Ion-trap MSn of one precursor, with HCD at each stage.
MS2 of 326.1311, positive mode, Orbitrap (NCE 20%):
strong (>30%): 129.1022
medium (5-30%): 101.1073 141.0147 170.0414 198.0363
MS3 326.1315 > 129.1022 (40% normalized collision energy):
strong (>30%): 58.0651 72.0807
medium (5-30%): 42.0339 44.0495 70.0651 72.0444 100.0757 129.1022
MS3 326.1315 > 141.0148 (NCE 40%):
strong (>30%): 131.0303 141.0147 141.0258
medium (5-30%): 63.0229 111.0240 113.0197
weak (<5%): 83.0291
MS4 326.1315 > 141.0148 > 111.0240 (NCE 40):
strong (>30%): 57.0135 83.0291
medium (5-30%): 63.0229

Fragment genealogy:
C15H18F2N3O3+ -(C9H5F2NO2)-> C6H13N2O+
C15H18F2N3O3+ -(C8H15N3O2)-> C7H3F2O+
ADDUCT: [M+H]+
FORMULA: C15H17F2N3O3
SMILES: CC1CN(C(=O)CNC(=O)c2ccc(F)cc2F)CC(=O)N1C
